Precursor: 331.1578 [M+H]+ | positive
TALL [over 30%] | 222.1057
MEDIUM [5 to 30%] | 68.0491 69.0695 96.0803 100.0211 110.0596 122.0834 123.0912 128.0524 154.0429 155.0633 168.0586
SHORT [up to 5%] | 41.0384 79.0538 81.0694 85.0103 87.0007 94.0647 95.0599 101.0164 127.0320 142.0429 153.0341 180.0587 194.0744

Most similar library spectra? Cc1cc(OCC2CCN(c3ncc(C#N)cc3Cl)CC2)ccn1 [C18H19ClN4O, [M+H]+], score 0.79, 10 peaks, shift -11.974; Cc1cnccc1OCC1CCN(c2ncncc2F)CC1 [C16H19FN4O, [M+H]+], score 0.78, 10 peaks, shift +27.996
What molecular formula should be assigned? C17H22N4OS
Enter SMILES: Cc1cnccc1OCC1CCN(c2nc(C3CC3)ns2)CC1
Exam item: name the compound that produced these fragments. 4-{[1-(3-cyclopropyl-1,2,4-thiadiazol-5-yl)piperidin-4-yl]methoxy}-3-methylpyridine
Instrument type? Orbitrap ID-X
Collision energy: NCE 60
